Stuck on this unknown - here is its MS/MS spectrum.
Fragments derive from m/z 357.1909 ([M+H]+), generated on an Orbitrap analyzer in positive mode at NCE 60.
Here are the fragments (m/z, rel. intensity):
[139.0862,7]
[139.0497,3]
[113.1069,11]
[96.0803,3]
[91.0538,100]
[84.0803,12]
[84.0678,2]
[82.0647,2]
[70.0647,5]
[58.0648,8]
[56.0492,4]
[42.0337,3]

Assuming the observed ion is [M+H]+, M is 357.1909 - 1.0073 = 356.1836 Da.
Mass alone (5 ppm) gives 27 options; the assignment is C19H24N4O3, error -3.4 ppm, RDBE 10.
Main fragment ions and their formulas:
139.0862 C7H11N2O+, loss of C12H14N2O2
113.1069 C6H13N2+, loss of C13H12N2O3
91.0538 C7H7+, loss of C12H18N4O3; benzyl/tropylium
84.0803 C5H10N+, loss of C14H15N3O3
70.0647 C4H8N+, loss of C15H17N3O3; pyrrolinium (proline/pyrrolidine immonium)
58.0648 C3H8N+, loss of C16H17N3O3
56.0492 C3H6N+, loss of C16H19N3O3
This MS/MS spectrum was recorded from O=C(NC1CCN(Cc2ccccc2)C1=O)N1CCN(C2CC2)C(=O)C1, which has the formula C19H24N4O3.
